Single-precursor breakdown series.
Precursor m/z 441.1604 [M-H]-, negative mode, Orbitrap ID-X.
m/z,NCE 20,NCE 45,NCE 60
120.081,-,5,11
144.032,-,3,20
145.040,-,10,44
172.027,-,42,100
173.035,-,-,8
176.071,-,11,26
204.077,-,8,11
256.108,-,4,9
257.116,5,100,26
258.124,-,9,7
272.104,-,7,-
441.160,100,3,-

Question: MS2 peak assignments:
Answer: 204.077 C10H10N3O2-, 120.081 C8H10N-
Question: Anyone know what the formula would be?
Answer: C22H26N4O4S
Question: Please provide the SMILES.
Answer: Cc1ccc(N(C)S(=O)(=O)c2cc(-c3[nH]ncc3C(=O)N3CCCCC3)oc2C)cc1
Question: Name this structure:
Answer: N,2-DIMETHYL-N-(4-METHYLPHENYL)-5-[4-(PIPERIDINE-1-CARBONYL)-1H-PYRAZOL-5-YL]FURAN-3-SULFONAMIDE
